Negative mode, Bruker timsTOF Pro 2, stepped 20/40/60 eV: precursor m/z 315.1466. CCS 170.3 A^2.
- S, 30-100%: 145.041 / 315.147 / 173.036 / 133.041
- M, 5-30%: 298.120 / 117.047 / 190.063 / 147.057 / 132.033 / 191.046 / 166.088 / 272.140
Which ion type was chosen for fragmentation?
[M-H]-
What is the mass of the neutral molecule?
316.1535
Write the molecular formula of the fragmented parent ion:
C16H19N4O3-
Assigned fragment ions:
298.120 C16H16N3O3-; 173.036 C9H5N2O2-; 145.041 C8H5N2O-; 133.041 C7H5N2O-; 117.047 C7H5N2-
Formula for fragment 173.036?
C9H5N2O2-
Losses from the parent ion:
H3N (ammonia) to 298.120
Determine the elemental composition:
C16H20N4O3
Index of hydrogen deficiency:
9
Functional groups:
amide, benzene ring, imidazole
Annotation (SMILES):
NC(=O)CN(C(=O)Cn1c(=O)[nH]c2ccccc21)C1CCCC1
